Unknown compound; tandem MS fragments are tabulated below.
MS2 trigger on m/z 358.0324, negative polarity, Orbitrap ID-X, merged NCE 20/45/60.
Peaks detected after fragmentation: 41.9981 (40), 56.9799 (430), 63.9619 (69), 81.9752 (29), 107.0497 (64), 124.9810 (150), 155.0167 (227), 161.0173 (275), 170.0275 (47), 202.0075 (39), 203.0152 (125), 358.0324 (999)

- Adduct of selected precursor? [M-H]-
- Chemical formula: C16H13N3O3S2
- Any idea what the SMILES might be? n1ccccc1-c1nc(C(=O)NS(=O)(=O)c2ccc(C)cc2)cs1
